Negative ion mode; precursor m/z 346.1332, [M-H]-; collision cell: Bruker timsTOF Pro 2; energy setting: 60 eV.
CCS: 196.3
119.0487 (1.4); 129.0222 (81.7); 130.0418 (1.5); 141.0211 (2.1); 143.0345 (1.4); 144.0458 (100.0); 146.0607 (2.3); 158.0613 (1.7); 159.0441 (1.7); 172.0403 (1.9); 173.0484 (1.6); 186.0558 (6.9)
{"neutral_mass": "347.1401", "formula": "C18H22ClN3O2", "name": "2-(4-chloro-3,5-dimethyl-1H-pyrazol-1-yl)-N-[(1R,2S)-2-(4-ethoxyphenyl)cyclopropyl]acetamide", "smiles": "CCOc1ccc(C2CC2NC(=O)Cn2nc(C)c(Cl)c2C)cc1"}
